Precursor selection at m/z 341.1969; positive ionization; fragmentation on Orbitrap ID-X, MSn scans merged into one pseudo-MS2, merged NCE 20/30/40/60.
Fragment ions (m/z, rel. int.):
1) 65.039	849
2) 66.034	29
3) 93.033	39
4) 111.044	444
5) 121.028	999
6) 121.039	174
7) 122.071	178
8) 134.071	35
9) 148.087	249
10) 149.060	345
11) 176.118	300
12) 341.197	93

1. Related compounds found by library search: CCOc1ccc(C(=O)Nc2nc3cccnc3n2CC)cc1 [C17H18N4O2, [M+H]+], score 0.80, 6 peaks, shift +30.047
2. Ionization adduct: [M+H]+
3. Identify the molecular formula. C19H24N4O2
4. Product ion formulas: 149.060 C9H9O2+; 121.028 C7H5O2+; 65.039 C5H5+
5. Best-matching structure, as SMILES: CCOc1ccc(C(=O)NC2CCCN(c3ccc(C)nn3)C2)cc1
